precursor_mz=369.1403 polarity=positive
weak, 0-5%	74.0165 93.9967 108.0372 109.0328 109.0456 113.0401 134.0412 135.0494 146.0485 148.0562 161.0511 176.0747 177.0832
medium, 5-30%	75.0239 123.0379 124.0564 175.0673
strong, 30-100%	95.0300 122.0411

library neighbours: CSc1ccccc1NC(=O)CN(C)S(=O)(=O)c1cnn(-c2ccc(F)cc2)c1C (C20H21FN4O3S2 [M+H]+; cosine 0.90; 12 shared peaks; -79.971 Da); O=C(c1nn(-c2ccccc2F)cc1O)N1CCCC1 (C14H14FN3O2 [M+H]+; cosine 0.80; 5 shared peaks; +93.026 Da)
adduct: [M+H]+
neutral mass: 368.1318
candidate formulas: C11H25ClN8S2 (-0.5 ppm), C16H30ClO3PS (-3.1 ppm), C16H21FN4O3S (+3.2 ppm), C13H25FN4O3S2 (-5.9 ppm); 104 CHNOPSFCl formulas within 10 ppm
formula: C16H21FN4O3S
smiles: CCNC(=O)CN(CC)S(=O)(=O)c1cnn(-c2ccc(F)cc2)c1C
instrument: Bruker timsTOF Pro 2
collision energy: 60 eV
ccs: 187.0
